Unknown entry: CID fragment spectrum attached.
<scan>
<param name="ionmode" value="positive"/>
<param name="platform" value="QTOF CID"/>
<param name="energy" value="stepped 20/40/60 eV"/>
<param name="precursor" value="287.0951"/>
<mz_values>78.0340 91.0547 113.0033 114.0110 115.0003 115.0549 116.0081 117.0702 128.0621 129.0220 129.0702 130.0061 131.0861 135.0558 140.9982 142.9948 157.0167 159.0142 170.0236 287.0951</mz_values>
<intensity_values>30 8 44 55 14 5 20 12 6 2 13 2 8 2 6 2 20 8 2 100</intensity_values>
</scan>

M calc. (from [M+H]+): 287.0951 - 1.0073 = 286.0878 Da
Mass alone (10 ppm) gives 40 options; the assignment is C16H15ClN2O, error +1.9 ppm, RDBE 10.
Major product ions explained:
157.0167 C6H6ClN2O+, loss of C10H10
129.0702 C10H9+, loss of C6H7ClN2O
117.0702 C9H9+, loss of C7H7ClN2O
114.0110 C5H5ClN+, loss of C11H11NO
78.0340 C5H4N+, loss of C11H12ClNO
Cleaved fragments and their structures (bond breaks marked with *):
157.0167 *NC(=O)c1ccncc1Cl
129.0702 *CC1CCc2ccccc21
117.0702 *C1CCc2ccccc21
114.0110 *c1ccncc1Cl
Note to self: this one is c1ccc2c(c1)C(CNC(=O)c1ccncc1Cl)CC2, C16H15ClN2O.
